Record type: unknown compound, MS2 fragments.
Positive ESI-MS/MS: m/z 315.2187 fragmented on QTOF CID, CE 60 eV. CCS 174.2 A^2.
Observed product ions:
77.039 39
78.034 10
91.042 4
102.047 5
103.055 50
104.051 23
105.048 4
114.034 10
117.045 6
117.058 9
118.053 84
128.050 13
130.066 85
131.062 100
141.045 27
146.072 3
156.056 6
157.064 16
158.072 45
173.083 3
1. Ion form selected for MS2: [M+H]+
2. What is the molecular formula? C18H26N4O
3. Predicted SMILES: CC(C)(C)C1OCCC1CNCc1c[nH]nc1-c1cccnc1
